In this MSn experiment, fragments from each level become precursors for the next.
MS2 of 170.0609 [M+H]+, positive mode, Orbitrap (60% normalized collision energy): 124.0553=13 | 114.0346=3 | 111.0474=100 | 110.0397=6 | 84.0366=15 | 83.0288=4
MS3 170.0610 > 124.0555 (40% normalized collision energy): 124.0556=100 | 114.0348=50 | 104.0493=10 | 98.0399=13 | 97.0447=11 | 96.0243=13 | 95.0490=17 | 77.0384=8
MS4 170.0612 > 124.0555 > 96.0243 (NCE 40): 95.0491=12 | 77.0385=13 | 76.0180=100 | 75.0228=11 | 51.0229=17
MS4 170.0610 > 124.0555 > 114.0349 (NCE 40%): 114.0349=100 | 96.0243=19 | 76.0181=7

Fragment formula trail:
C8H9FNO2+ -(CH2O2)-> C7H7FN+ -(C2H4)-> C5H3FN+
{"formula": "C8H8FNO2", "smiles": "O=C(O)CCc1cncc(F)c1"}
